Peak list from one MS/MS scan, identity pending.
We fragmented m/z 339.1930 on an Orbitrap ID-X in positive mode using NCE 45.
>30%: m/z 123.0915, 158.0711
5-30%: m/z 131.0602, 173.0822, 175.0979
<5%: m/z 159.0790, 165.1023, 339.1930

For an [M+H]+ ion, the uncharged species has mass 339.1930 - 1.0073 = 338.1857 Da.
20 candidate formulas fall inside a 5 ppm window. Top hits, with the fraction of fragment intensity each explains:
C18H22N6O +0.6 ppm, 100%
C15H23FN6O2 -2.7 ppm, 100%
C16H27N4O2P -4.3 ppm, 100%
C17H27ClN4O -4.8 ppm, 69%
Rather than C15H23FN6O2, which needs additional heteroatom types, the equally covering C18H22N6O is selected (+0.6 ppm, RDBE 11).
Sub-formulas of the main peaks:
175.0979 C9H11N4+, loss of C9H12N2O
173.0822 C9H9N4+, loss of C9H14N2O
158.0711 C9H8N3+, loss of C9H15N3O
131.0602 C8H7N2+, loss of C10H16N4O
123.0915 C7H11N2+, loss of C11H12N4O
Interpreted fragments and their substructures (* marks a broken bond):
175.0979 *NCc1ccc(-n2ccnc2)nc1
173.0822 *NCc1ccc(-n2ccnc2)nc1
158.0711 *Cc1ccc(-n2ccnc2)nc1
123.0915 *Cc1c(C)nn(C)c1C
Solution: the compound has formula C18H22N6O and SMILES c1cc(CNC(=O)CCc2c(C)nn(C)c2C)cnc1-n1ccnc1.
